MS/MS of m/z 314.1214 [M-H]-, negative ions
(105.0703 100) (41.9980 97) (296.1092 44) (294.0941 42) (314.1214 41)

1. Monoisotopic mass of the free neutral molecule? 315.1293
2. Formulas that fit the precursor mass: C10H17N7O5 (-1.4 ppm), C15H19F2NO4 (+1.5 ppm), C18H21NO2S (-2.0 ppm), C16H15F2N5 (-2.8 ppm); 20 CHNOPSFCl formulas within 5 ppm
3. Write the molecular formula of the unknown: C18H21NO2S
4. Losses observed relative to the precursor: H2O (water) to 296.1092
5. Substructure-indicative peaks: 41.9980 = cyanate
6. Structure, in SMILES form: Cc1cccc(CC(=O)NCC2(O)CCCc3sccc32)c1
7. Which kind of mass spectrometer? Orbitrap ID-X
8. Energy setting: NCE 30
